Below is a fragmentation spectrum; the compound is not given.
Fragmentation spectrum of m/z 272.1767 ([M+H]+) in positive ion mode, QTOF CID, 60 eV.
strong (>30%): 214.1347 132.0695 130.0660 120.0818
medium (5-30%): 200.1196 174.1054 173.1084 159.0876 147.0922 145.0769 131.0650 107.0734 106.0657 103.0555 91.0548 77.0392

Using [M+H]+, the arithmetic 272.1767 - 1.0073 gives 271.1694 Da for M.
A 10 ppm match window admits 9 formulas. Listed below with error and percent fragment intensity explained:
C14H26NO2P -2.6 ppm, 56%
C16H21N3O +3.5 ppm, 92%
C9H18FN9 +9.2 ppm, 79%
Assigning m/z 174.1054 as C10H12N3+ works for C16H21N3O; the same peak has no subformula in C9H18FN9.
Selected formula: C16H21N3O (error +3.5 ppm, RDBE 8).
Fragment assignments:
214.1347 C13H16N3+, loss of C3H6O
174.1054 C10H12N3+, loss of C6H10O
107.0734 C7H9N+, loss of C9H13N2O
106.0657 C7H8N+, loss of C9H14N2O
91.0548 C7H7+, loss of C9H15N3O
Pieces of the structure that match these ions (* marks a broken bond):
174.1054 *Nc1cc(*)nn1-c1cccc(C)c1
91.0548 *c1cccc(C)c1
Record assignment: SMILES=CC(=O)Nc1cc(C(C)(C)C)nn1-c1cccc(C)c1; formula=C16H21N3O
